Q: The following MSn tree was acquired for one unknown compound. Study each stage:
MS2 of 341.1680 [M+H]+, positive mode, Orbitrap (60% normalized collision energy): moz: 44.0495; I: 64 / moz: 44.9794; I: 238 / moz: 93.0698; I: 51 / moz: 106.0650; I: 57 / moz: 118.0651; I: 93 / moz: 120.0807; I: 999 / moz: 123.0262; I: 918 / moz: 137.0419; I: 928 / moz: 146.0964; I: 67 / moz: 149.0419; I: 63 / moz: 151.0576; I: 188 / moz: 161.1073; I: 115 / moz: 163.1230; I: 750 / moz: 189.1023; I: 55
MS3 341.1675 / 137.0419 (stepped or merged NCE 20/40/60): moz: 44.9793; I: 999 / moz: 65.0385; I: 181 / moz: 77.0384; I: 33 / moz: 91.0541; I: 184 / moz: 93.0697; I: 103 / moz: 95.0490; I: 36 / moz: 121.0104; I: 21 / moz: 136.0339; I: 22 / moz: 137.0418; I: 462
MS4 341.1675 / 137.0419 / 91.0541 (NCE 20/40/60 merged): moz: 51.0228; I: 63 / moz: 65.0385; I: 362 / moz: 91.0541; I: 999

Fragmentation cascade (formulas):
C20H25N2OS+, minus C12H16N2O gives C8H9S+, minus CH2S gives C7H7+
What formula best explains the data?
C20H24N2OS
Report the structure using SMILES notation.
Cc1ccc(SCCC(=O)N2CCN(c3ccccc3)CC2)cc1
Name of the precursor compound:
3-(4-methylphenyl)sulfanyl-1-(4-phenylpiperazin-1-yl)propan-1-one
